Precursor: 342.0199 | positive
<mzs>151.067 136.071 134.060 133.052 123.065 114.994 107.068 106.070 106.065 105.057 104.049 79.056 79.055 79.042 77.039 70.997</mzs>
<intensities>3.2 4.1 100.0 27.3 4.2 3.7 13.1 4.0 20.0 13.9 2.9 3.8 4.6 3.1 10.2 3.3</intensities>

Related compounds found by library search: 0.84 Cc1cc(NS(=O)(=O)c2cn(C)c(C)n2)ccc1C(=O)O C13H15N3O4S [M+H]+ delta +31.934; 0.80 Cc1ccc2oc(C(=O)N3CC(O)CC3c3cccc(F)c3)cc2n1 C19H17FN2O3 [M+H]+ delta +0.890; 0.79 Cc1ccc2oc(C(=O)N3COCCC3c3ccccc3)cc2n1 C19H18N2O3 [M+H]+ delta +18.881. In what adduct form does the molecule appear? [M+H]+. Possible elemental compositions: C14H12ClNO5S (+0.4 ppm), C8H4F5N7OS (+2.4 ppm), C10H13FNO7PS (-2.4 ppm), C10H5F2N7O3S (-4.8 ppm), C13H9FNO7P (+7.5 ppm); 107 CHNOPSFCl formulas within 10 ppm. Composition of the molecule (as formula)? C14H12ClNO5S. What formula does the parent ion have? C14H13ClNO5S+. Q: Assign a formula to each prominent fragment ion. 134.060 C8H8NO+; 106.065 C7H8N+; 105.057 C7H7N+; 79.055 C6H7+; 77.039 C6H5+. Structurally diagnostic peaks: 77.039 = phenyl. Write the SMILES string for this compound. Cc1cc(NS(=O)(=O)c2cccc(Cl)c2O)ccc1C(=O)O. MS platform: Bruker timsTOF Pro 2. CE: 60 eV. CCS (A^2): 172.2.
